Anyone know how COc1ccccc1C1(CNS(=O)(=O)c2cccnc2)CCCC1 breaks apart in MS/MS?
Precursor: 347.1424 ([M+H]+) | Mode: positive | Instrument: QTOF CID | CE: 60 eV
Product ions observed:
strong (>30%): 91.055 [C7H7+] 79.042 [C5H5N+] 159.023
medium (5-30%): 96.045 121.065 [C8H9O+] 78.034 [C5H4N+]
weak (<5%): 93.070 [C7H9+] 77.038 [C6H5+] 65.039 [C5H5+] 68.049 144.057 [C10H8O+] 161.019
CCS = 177.2
